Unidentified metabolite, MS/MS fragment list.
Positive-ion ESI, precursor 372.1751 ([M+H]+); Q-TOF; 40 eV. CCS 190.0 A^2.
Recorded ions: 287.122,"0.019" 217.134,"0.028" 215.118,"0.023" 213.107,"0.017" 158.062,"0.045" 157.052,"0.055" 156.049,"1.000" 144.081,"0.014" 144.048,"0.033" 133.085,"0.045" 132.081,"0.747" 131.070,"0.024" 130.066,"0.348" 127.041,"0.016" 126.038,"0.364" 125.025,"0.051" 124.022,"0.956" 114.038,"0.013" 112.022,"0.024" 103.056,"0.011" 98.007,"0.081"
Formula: C20H25N3O2S
Smiles: COCCc1ncc(CN2Cc3ccccc3CC2C(=O)NC2CC2)s1
